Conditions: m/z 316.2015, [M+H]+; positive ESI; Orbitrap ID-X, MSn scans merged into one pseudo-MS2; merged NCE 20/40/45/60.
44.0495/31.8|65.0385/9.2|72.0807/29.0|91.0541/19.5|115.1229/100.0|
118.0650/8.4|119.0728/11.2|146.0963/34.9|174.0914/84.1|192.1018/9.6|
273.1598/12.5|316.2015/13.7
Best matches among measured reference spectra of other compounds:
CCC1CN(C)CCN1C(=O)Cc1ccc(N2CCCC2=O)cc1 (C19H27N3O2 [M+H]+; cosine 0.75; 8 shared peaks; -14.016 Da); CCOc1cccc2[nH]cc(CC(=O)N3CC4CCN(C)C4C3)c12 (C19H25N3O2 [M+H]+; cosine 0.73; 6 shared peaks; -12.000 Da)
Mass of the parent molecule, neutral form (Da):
315.1947
Best-fit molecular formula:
C18H25N3O2
Which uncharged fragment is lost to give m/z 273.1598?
C2H5N
RDBE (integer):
8
Groups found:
amide; lactam; tertiary amine; benzene ring; piperazine
Structure, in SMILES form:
CCN1CCN(C(=O)Cc2cccc(N3CCCC3=O)c2)CC1
